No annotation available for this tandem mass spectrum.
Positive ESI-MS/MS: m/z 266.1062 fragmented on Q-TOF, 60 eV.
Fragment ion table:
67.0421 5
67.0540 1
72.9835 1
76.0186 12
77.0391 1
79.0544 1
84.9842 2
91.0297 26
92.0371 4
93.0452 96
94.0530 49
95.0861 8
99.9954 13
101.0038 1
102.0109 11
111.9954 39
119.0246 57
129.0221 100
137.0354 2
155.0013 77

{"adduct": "[M+H]+", "precursor_ion": "C13H17ClN3O+", "formula": "C13H16ClN3O", "groups": "urea, pyridine, aryl chloride", "smiles": "O=C(Nc1cncc(Cl)c1)NC12CCC(CC1)C2", "name": "3-{bicyclo[2.2.1]heptan-1-yl}-1-(5-chloropyridin-3-yl)urea"}
